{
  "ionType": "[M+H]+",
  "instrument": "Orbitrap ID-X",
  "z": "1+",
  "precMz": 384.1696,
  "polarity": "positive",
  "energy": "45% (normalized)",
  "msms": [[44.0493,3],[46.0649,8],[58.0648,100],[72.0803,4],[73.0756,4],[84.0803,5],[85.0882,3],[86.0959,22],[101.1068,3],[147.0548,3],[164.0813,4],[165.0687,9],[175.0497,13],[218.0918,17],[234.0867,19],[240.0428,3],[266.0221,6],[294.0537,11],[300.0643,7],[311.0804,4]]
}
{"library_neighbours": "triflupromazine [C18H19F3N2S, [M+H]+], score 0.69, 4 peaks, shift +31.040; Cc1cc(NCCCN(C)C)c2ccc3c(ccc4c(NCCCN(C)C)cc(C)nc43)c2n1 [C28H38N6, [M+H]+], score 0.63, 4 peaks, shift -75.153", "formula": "C16H25N5O4S", "rdbe": "7", "name": "5-(4-{[3-(DIMETHYLAMINO)PROPYL]SULFAMOYL}-5-METHYLFURAN-2-YL)-N,N-DIMETHYL-1H-PYRAZOLE-4-CARBOXAMIDE", "smiles": "Cc1oc(-c2[nH]ncc2C(=O)N(C)C)cc1S(=O)(=O)NCCCN(C)C"}
